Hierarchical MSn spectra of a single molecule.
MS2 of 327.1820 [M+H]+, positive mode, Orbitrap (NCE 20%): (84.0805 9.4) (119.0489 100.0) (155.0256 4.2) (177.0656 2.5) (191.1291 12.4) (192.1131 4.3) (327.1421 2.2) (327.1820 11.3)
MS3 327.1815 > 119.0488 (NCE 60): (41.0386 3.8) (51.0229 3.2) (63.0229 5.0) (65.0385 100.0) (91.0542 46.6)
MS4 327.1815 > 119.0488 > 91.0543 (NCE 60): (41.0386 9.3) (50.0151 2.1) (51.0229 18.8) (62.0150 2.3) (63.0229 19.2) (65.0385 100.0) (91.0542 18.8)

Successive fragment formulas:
C18H23N4O2+ -(C10H16N4O)-> C8H7O+ -(CO)-> C7H7+
{"formula": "C18H22N4O2", "smiles": "Cc1cc(C(=O)N2CCC(NC(=O)c3ccccc3C)CC2)n[nH]1"}
